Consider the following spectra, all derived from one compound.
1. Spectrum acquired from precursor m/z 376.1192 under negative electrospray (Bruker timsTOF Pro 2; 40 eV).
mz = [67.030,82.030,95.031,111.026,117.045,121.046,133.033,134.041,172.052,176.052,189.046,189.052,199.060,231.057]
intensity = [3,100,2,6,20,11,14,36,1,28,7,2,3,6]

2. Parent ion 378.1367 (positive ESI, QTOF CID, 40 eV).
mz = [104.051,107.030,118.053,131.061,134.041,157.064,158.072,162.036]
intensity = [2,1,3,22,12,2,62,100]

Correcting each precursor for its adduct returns 377.1265 from 376.1192 as [M-H]-; 377.1294 from 378.1367 as [M+H]+.
formula: C20H16FN5O2
fragments: from the [M+H]+ precursor, 162.036 C9H5FNO+, 158.072 C9H8N3+, 134.041 C8H5FN+
smiles: N(Cc1cccnc1-n1cccn1)C(=O)c1c(-c2ccc(F)cc2)noc1C
